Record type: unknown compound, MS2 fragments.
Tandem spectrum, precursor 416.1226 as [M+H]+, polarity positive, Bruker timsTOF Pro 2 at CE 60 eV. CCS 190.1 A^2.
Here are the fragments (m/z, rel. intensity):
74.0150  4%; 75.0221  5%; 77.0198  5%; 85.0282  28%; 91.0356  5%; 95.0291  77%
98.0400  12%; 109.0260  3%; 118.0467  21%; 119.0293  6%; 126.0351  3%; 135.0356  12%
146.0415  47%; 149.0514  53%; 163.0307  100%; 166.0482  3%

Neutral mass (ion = [M+H]+): 416.1226 - 1.0073 = 415.1153 Da.
Filtering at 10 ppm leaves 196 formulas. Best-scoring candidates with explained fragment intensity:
C16H19F6N3OS +0.1 ppm, 100%
C18H17F4N3O4 -0.5 ppm, 100%
C21H16F3N3O3 +2.3 ppm, 100%
Fragments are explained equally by C18H17F4N3O4 and C21H16F3N3O3; identified formula C18H17F4N3O4 (-0.5 ppm, RDBE 10).
Taking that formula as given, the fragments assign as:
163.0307 C8H4FN2O+, loss of C10H14F3NO3
149.0514 C8H6FN2+, loss of C10H12F3NO4
146.0415 C6H6F2NO+, loss of C12H12F2N2O3
135.0356 C7H4FN2+, loss of C11H14F3NO4
118.0467 C5H6F2N+, loss of C13H12F2N2O4
95.0291 C6H4F+, loss of C12H14F3N3O4
85.0282 C4H5O2+, loss of C14H13F4N3O2
77.0198 C3H3F2+, loss of C15H15F2N3O4
75.0221 C6H3+, loss of C12H15F4N3O4
Q: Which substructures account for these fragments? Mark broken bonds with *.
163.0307 *c1nc(-c2cccc(F)c2)no1
95.0291 *c1cccc(F)c1
85.0282 *C1(CO)COC1
75.0221 *c1cccc(*)c1
Annotated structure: (3-{3-[3-(3-fluorophenyl)-1,2,4-oxadiazol-5-yl]-3-(trifluoromethyl)pyrrolidine-1-carbonyl}oxetan-3-yl)methanol (C18H17F4N3O4), O=C(N1CCC(c2nc(-c3cccc(F)c3)no2)(C(F)(F)F)C1)C1(CO)COC1
